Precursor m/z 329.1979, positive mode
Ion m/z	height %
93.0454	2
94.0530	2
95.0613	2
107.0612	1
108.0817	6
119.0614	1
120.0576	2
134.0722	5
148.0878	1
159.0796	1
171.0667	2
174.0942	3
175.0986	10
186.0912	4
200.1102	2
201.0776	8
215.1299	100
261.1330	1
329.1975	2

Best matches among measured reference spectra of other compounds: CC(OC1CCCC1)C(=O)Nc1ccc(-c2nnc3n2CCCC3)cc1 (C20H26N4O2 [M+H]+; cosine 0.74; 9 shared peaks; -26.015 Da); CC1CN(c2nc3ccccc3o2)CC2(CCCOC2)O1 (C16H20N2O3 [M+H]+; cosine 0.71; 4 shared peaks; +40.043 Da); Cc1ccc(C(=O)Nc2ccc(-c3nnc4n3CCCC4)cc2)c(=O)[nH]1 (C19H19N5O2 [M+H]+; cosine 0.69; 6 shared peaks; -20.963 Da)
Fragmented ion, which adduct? [M+H]+
Assigned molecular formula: C18H24N4O2
Proposed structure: CCC(OC1CCCC1)C(=O)Nc1cc(C)nn1-c1ccncc1
Instrument: Bruker timsTOF Pro 2
CE: 40 eV
Collision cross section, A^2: 185.8
